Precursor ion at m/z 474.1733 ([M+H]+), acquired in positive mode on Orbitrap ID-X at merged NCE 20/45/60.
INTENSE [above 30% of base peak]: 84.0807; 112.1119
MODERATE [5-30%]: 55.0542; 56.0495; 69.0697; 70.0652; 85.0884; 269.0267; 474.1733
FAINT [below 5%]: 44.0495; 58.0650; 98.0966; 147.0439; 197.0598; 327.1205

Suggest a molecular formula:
C28H27NO4S
Proper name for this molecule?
raloxifene
Which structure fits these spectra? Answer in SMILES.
O=C(c1ccc(OCCN2CCCCC2)cc1)c1c(-c2ccc(O)cc2)sc2cc(O)ccc12
